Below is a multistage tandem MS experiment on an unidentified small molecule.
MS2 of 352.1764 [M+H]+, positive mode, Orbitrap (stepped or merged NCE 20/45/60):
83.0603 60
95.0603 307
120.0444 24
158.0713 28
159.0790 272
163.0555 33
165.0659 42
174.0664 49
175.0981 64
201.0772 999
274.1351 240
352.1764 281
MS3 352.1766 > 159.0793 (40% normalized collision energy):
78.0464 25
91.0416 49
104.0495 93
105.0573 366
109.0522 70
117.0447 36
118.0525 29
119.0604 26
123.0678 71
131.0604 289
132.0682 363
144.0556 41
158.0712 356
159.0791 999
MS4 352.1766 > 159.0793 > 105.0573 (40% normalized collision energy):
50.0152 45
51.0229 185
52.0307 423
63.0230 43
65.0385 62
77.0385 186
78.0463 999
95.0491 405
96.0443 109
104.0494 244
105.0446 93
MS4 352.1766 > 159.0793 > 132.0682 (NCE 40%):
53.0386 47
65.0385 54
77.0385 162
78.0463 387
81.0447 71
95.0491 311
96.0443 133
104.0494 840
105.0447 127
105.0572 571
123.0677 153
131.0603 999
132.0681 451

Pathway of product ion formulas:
C19H22N5O2+ -(C10H13N2O2)-> C9H9N3+ -(C2H2N2)-> C7H7N+
C19H22N5O2+ -(C10H13N2O2)-> C9H9N3+ -(CHN)-> C8H8N2+
Q: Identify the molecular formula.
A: C19H21N5O2
Q: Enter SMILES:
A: COc1cccc(CCNC(=O)NCc2ccc(-n3ccnc3)nc2)c1
